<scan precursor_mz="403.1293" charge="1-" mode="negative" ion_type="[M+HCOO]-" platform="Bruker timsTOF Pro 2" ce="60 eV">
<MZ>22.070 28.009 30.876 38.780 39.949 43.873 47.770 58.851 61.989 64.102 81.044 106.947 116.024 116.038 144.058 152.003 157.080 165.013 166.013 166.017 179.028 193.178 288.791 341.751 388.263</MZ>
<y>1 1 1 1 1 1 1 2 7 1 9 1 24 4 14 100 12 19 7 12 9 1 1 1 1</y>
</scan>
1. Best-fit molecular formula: C17H19ClN6O
2. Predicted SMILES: Cn1cc(C(=O)NCC2CCN(c3ncc(C#N)cc3Cl)CC2)cn1
3. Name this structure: N-{[1-(3-chloro-5-cyanopyridin-2-yl)piperidin-4-yl]methyl}-1-methyl-1H-pyrazole-4-carboxamide
